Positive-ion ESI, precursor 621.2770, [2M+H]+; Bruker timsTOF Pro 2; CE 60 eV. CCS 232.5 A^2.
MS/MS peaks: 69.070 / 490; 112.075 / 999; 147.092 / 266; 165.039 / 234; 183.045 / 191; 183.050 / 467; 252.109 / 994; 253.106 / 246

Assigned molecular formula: C15H22N2O3S. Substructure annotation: amide; sulfonamide; benzene ring. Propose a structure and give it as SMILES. CC(C)c1ccc(S(=O)(=O)NC2(CC(N)=O)CCC2)cc1.
